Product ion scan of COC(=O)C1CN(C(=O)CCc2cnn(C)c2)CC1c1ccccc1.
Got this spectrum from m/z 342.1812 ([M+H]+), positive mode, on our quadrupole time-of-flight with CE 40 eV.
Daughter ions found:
strong (>30%): 95.061 [C5H7N2+] 129.071 [C10H9+] 145.066 [C10H9O+] 174.092 [C11H12NO+] 206.119 [C12H16NO2+]
medium (5-30%): 117.071 [C9H9+] 127.055 [C10H7+] 131.087 [C10H11+] 132.082 [C9H10N+] 137.072 [C7H9N2O+] 146.097 [C10H12N+] 156.081 [C11H10N+] 157.066 [C11H9O+]
weak (<5%): 109.077 [C6H9N2+] 120.082 [C8H10N+] 144.082 [C10H10N+]
